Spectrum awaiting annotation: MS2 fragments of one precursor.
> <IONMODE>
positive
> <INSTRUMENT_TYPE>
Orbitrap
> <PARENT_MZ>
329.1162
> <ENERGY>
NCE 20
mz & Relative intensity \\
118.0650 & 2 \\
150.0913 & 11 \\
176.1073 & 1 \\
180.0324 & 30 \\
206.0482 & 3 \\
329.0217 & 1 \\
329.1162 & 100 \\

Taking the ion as [M+H]+, the neutral mass is 329.1162 - 1.0073 = 328.1089 Da.
Neutral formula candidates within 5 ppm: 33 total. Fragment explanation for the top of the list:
C16H17N4O2P 0.0 ppm, 100%
C17H17ClN4O -0.5 ppm, 100%
C14H20N2O5S -1.1 ppm, 100%
Both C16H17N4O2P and C17H17ClN4O rationalize the MS/MS pattern to the same extent, and the correct formula is C17H17ClN4O (-0.5 ppm, RDBE 11).
Reading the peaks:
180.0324 C8H7ClN3+, loss of C9H11NO
150.0913 C9H12NO+, loss of C8H6ClN3
Final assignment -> 5-chloro-6-[4-(2-methoxyphenyl)piperazin-1-yl]pyridine-3-carbonitrile, C17H17ClN4O, COc1ccccc1N1CCN(c2ncc(C#N)cc2Cl)CC1
Isomeric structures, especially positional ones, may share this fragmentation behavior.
